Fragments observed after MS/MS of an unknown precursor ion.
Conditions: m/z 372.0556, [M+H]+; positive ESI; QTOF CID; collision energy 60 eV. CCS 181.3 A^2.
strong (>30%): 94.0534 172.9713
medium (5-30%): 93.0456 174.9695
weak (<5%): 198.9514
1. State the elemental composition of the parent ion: C14H19BrN3O4+
2. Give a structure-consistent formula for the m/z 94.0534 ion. C5H6N2+
3. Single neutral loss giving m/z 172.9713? C9H13NO4
4. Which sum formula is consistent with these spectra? C14H18BrN3O4
5. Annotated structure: COC(=O)CC1(NC(=O)Nc2ccncc2Br)CCOCC1
6. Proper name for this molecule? methyl 2-(4-{[(3-bromopyridin-4-yl)carbamoyl]amino}oxan-4-yl)acetate
